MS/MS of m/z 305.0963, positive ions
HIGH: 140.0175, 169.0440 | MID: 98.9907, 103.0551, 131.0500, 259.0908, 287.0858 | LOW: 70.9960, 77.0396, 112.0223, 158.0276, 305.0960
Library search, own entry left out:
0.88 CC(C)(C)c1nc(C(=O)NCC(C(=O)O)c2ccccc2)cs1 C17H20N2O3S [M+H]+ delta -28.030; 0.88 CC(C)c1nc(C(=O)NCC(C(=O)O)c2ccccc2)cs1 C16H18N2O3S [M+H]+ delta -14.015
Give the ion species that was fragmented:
[M+H]+
Monoisotopic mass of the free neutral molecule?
304.0882
Provide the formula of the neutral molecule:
C15H16N2O3S
Which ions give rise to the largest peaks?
287.0858 C15H15N2O2S+; 259.0908 C14H15N2OS+; 169.0440 C7H9N2OS+; 140.0175 C6H6NOS+; 131.0500 C9H7O+; 103.0551 C8H7+
Can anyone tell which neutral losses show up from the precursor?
H2O (water) to 287.0858, CH2O2 (formic acid (or H2O + CO)) to 259.0908
Unsaturation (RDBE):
9
What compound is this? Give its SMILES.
O=C(O)C(CNC(=O)c1nc(C)sc1C)c1ccccc1
Which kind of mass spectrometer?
Bruker timsTOF Pro 2
Energy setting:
20/40/60 eV combined
Collision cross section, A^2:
167.5
